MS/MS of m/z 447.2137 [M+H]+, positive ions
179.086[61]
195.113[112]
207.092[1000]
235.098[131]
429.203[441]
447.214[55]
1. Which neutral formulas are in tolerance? C16H27F5N6O3 (-0.1 ppm), C24H26N6O3 (-0.5 ppm), C14H32F2N8O2S2 (+1.5 ppm), C21H33ClF2N4S (-4.1 ppm), C24H28F6O (+4.5 ppm); 85 CHNOPSFCl formulas within 5 ppm
2. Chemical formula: C24H26N6O3
3. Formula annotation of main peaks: 429.203 C24H25N6O2+; 235.098 C14H11N4+; 207.092 C14H11N2+; 195.113 C10H15N2O2+
4. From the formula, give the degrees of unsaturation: 15
5. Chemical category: Benzenoids > Benzene and substituted derivatives > Biphenyls and derivatives
6. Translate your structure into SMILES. CCCc1nc(C(C)(C)O)c(C(=O)O)n1Cc1ccc(-c2ccccc2-c2nn[nH]n2)cc1
7. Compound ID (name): Olmesartan
8. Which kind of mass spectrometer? Orbitrap ID-X
9. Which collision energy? NCE 15%
